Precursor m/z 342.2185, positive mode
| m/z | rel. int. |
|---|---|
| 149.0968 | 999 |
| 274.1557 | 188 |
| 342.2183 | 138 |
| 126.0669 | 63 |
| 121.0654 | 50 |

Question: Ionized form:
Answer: [M+H]+
Question: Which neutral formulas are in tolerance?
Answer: C15H30F3N3S (-0.1 ppm), C14H33Cl2N5 (-0.2 ppm), C13H27N9S (+0.6 ppm), C20H27N3O2 (+2.6 ppm); 29 CHNOPSFCl formulas within 10 ppm
Question: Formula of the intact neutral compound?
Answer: C20H27N3O2
Question: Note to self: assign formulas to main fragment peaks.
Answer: 274.1557 C15H20N3O2+; 149.0968 C10H13O+; 126.0669 C5H8N3O+; 121.0654 C8H9O+
Question: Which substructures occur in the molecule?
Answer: amide, methoxy, benzene ring, pyrazole
Question: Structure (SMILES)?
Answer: COc1ccc(CC(C)N(C)C(=O)c2ccnn2C2CCCC2)cc1
Question: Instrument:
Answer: Bruker timsTOF Pro 2
Question: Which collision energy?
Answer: 20 eV
Question: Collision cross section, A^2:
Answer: 177.7
